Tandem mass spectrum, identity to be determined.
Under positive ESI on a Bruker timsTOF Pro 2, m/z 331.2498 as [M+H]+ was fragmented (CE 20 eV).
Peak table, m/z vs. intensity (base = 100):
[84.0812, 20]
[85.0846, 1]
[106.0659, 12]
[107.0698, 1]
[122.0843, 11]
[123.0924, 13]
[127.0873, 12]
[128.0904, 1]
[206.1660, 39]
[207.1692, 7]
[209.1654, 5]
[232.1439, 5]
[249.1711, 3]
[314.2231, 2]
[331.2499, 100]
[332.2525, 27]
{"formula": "C19H30N4O", "smiles": "CC(NC1CCN(C(=O)NC2CCCCC2)CC1)c1ccncc1"}
